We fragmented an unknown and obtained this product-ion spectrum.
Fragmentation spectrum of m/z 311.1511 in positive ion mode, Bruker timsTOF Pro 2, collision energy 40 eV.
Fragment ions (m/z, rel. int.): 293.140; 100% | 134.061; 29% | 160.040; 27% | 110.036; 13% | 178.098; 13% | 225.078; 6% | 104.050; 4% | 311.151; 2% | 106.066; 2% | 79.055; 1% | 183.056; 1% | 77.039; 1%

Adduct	[M+H]+
Formula	C17H18N4O2
Smiles	Cc1ccc2oc(C(=O)Nc3cc(C4CCCC4)[nH]n3)cc2n1
